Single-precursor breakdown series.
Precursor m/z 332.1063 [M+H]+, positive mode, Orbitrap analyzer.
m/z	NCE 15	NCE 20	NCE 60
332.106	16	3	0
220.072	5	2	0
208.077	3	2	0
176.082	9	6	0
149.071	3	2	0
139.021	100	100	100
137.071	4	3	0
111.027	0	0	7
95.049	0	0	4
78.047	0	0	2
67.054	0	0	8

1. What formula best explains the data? C16H17N3O3S
2. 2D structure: Cc1cc(C)c(C(=O)N2CC3CC2C3c2ocnc2C(N)=O)s1
